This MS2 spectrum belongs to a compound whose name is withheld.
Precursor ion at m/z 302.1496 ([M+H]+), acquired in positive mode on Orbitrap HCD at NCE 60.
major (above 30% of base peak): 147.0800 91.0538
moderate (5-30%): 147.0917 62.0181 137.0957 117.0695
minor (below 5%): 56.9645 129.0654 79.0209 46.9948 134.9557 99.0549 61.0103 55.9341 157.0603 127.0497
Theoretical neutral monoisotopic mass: 301.1426. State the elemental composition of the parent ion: C16H20N3O3+. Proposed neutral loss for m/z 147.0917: C7H9NO3. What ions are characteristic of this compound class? 91.0538 = benzyl/tropylium. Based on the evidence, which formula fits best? C16H19N3O3. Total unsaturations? 9. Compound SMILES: CCCc1ccc(C(=O)N2CC(N3C(=O)CNC3=O)C2)cc1. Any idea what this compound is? 3-[1-(4-propylbenzoyl)azetidin-3-yl]imidazolidine-2,4-dione.
